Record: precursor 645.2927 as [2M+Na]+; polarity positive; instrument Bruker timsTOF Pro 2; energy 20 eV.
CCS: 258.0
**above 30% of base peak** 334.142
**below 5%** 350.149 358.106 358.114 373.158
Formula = C19H21NO3
Fragments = 334.142 C19H21NNaO3+
